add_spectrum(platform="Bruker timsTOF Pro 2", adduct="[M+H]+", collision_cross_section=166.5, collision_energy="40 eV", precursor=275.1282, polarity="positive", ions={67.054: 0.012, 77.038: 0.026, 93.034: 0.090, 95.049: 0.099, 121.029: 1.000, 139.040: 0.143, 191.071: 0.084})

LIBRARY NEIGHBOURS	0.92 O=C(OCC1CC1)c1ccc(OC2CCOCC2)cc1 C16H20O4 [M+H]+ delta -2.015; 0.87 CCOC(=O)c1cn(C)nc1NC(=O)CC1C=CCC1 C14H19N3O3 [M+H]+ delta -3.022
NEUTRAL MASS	274.1205
FORMULA	C16H18O4
FRAGMENTS	191.071 C11H11O3+; 139.040 C7H7O3+; 121.029 C7H5O2+; 95.049 C6H7O+; 93.034 C6H5O+
SMILES	C#CCCOC(=O)c1ccc(OC2CCOCC2)cc1
